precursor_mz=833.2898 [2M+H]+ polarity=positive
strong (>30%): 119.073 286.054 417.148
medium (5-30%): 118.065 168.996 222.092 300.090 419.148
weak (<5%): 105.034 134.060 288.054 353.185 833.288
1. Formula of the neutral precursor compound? C21H24N2O5S
2. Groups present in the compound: ester, amide, aniline nitrogen, sulfonamide, benzene ring
3. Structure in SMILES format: CC(C)CNC(=O)COC(=O)c1cccc(S(=O)(=O)N2CCc3ccccc32)c1
4. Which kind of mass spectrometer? Bruker timsTOF Pro 2
5. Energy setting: 20/40/60 eV combined
6. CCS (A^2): 277.2
